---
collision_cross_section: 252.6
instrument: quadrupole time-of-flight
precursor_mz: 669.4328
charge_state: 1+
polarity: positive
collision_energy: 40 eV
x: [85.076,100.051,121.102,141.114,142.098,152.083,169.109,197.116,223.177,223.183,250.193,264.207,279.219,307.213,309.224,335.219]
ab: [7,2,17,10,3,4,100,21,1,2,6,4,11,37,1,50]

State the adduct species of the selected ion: [2M+H]+
Which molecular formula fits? C16H26N6O2
Ion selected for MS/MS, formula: C32H53N12O4+
Structure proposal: O=C(CCC1CCCCC1)N1CCN(C(=O)Cn2cnnn2)CC1
Compound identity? 3-cyclohexyl-1-{4-[2-(1H-1,2,3,4-tetrazol-1-yl)acetyl]piperazin-1-yl}propan-1-one
